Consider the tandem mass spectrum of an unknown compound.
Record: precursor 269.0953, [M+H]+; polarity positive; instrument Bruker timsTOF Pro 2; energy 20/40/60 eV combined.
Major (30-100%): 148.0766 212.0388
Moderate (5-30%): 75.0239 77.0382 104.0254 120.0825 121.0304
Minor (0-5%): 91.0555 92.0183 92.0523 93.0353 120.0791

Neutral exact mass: 268.0882
Major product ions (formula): 212.0388 C9H10NO3S+, 148.0766 C9H10NO+, 104.0254 C7H4O+, 77.0382 C6H5+, 75.0239 C6H3+
Propose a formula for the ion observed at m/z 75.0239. C6H3+
Which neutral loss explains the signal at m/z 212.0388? C3H7N
Identify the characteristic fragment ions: 77.0382 = phenyl
Candidate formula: C12H16N2O3S
RDBE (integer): 6
Which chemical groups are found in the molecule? amide; sulfonamide; benzene ring
Compound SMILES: CCNS(=O)(=O)c1ccc(C(=O)NC2CC2)cc1
